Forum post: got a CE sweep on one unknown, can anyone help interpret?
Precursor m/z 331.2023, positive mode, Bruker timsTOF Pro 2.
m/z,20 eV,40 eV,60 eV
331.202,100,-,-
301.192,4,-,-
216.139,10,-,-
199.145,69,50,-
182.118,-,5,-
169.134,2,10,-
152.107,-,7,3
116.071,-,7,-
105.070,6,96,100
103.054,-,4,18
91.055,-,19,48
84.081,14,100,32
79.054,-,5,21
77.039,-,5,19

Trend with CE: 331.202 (C19H27N2O3+) dominant early, 105.070 (C8H9+) dominant late.
ADDUCT: [M+H]+
FRAGMENTS: 216.139 C14H18NO+; 199.145 C10H19N2O2+; 105.070 C8H9+; 103.054 C8H7+; 91.055 C7H7+; 84.081 C5H10N+; 79.054 C6H7+; 77.039 C6H5+
FORMULA: C19H26N2O3
SMILES: CC1(C(=O)NC2CCN(C(=O)CCc3ccccc3)CC2)COC1
